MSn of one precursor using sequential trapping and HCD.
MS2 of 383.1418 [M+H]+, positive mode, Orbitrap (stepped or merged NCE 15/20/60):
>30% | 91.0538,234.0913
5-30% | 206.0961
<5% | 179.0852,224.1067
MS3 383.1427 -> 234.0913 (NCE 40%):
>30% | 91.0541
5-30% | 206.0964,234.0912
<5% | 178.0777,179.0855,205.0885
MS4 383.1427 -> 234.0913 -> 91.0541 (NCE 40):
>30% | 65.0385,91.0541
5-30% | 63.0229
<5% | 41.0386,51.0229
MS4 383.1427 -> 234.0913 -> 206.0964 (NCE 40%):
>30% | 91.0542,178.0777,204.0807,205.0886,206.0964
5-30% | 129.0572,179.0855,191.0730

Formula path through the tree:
C21H23N2O3S+ -(C5H11NO2S)-> C16H12NO+ -(C9H5NO)-> C7H7+
C21H23N2O3S+ -(C5H11NO2S)-> C16H12NO+ -(CO)-> C15H12N+
FORMULA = C21H22N2O3S
SMILES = N(C(=O)c1ccc2ccn(Cc3ccccc3)c2c1)C(CCSC)C(=O)O
